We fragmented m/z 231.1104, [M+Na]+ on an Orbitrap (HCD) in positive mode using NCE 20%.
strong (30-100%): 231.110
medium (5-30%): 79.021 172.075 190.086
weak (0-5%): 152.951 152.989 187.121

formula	C11H16N2O2
fragments	190.086 C11H12NO2+; 187.121 C10H16N2Na+; 172.075 C11H10NO+
smiles	c1(C(=O)O)cc(C)n(C2CCCCC2)n1
